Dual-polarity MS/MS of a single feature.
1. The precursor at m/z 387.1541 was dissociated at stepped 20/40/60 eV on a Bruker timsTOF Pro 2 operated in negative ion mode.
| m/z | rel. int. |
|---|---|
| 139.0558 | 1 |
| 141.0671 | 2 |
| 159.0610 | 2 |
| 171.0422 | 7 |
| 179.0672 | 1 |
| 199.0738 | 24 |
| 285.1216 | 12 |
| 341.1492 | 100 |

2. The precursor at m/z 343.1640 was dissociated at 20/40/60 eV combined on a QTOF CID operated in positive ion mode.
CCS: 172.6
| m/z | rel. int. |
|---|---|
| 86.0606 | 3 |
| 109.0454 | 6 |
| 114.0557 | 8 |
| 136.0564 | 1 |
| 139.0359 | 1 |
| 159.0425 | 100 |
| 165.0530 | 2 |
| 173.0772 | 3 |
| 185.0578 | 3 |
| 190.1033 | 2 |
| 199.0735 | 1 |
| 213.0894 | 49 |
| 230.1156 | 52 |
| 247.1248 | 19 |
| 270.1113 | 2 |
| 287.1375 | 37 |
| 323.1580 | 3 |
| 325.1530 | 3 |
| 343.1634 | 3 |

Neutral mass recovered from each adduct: 342.1559 from 387.1541 as [M+HCOO]-; 342.1567 from 343.1640 as [M+H]+.
Q: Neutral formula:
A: C17H21F3N2O2
Q: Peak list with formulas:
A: from the [M+HCOO]- precursor, 341.1492 C17H20F3N2O2-; 285.1216 C14H16F3N2O-; 199.0738 C11H10F3-; 171.0422 C9H6F3-
Q: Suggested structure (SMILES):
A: c1(C(F)(F)F)cccc(C2(CNC(=O)CNC(=O)CC)CCC2)c1
